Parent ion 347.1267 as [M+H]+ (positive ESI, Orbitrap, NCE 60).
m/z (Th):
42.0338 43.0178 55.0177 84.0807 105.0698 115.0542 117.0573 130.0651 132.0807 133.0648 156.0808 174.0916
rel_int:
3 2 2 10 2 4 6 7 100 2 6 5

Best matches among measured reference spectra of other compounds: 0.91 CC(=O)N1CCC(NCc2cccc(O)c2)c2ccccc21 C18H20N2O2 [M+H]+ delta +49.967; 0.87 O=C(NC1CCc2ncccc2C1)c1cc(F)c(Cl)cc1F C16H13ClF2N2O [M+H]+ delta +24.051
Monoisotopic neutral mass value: 346.1197
Which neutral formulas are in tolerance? C12H24FO8P (+0.4 ppm), C17H19ClN4O2 (-0.7 ppm), C12H20Cl2N8 (+1.8 ppm), C10H19ClN10S (-2.6 ppm), C18H14N6O2 (+4.6 ppm); 41 CHNOPSFCl formulas within 5 ppm
Identify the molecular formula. C17H19ClN4O2
Which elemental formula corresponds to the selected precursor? C17H20ClN4O2+
Fragment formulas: 132.0807 C9H10N+; 130.0651 C9H8N+; 84.0807 C5H10N+
Substructures: amide, benzene ring, pyrazole, aryl chloride
2D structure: CC(=O)N1CCC(NC(=O)CCn2cc(Cl)cn2)c2ccccc21
